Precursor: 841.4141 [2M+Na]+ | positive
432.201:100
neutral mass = 409.2114
formula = C22H27N5O3
fragments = 432.201 C22H27N5NaO3+
instrument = Bruker timsTOF Pro 2
collision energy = 40 eV
ccs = 282.3
